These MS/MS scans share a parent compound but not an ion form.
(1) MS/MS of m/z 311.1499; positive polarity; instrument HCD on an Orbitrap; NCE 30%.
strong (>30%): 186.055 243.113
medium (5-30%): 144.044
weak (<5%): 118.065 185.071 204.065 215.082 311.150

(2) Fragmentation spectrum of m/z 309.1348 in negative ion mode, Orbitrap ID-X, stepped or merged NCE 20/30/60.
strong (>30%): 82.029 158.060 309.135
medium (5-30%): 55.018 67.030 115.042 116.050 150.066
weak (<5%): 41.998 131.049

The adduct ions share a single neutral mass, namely 310.1426 from 311.1499 as [M+H]+, 310.1421 from 309.1348 as [M-H]-.
- Which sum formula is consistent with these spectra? C17H18N4O2
- Peak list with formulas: from the [M-H]- precursor, 158.060 C10H8NO-; 116.050 C8H6N-; 82.029 C4H4NO-; 67.030 C3H3N2-; 55.018 C3H3O-
- Candidate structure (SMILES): Cc1onc(-c2ccccc2)c1C(=O)NCCCn1ccnc1
- Common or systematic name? N-[3-(1H-imidazol-1-yl)propyl]-5-methyl-3-phenyl-1,2-oxazole-4-carboxamide
